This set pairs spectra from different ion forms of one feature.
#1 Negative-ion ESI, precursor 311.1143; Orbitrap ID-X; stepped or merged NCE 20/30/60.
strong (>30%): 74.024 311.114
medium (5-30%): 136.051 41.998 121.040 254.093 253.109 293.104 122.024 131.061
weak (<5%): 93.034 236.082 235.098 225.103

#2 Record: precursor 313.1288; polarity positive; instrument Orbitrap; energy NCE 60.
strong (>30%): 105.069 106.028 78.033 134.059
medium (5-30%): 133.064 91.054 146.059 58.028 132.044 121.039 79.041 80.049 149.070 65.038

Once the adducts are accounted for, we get 312.1216 from 311.1143 as [M-H]-, 312.1215 from 313.1288 as [M+H]+.
{"formula": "C16H16N4O3", "fragments": "from the [M+H]+ precursor, 134.059 C8H8NO+, 133.064 C9H9O+, 106.028 C6H4NO+, 91.054 C7H7+, 78.033 C5H4N+", "smiles": "CC(=NNC(=O)c1cccnc1)c1ccccc1OCC(N)=O"}
